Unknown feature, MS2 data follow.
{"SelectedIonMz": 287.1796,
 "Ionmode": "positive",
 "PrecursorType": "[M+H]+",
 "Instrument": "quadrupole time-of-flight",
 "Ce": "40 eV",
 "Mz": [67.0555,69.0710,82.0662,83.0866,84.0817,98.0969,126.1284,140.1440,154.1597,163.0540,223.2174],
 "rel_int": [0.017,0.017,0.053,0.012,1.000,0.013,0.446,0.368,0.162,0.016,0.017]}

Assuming [M+H]+, what neutral mass results? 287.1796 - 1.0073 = 286.1723 Da.
formula_candidates=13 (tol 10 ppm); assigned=C14H26N2O2S; error=+2.9 ppm; rdbe=3
Diagnostic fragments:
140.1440 C9H18N+, loss of C5H9NO2S
126.1284 C8H16N+, loss of C6H11NO2S
84.0817 C5H10N+, loss of C9H17NO2S; tetrahydropyridinium (piperidine type)
82.0662 C5H8N+, loss of C9H19NO2S
Proposed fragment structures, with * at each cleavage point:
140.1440 *N1CCCC(C(C)(C)C)C1
84.0817 *CC(C)(C)C#N
82.0662 *CC(C)(C)C#N
Everything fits CC(C)(C#N)CS(=O)(=O)N1CCCC(C(C)(C)C)C1, a C14H26N2O2S molecule.
